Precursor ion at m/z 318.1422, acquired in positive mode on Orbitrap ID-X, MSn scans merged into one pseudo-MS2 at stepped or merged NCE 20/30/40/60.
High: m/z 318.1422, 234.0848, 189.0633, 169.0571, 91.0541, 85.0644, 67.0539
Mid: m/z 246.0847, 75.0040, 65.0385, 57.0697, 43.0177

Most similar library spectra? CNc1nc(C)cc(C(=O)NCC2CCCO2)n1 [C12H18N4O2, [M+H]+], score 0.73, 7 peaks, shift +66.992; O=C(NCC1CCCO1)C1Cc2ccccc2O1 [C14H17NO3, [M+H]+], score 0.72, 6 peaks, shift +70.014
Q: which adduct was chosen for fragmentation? [M+H]+
What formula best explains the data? C14H18F3N3O2
Which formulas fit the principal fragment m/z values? 246.0847 C10H11F3N3O+; 234.0848 C9H11F3N3O+; 189.0633 C8H8F3N2+; 169.0571 C8H7F2N2+; 85.0644 C5H9O+; 67.0539 C5H7+; 65.0385 C5H5+; 57.0697 C4H9+
Proposed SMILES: O=C(Cn1nc(C(F)(F)F)cc1C1CC1)NCC1CCCO1
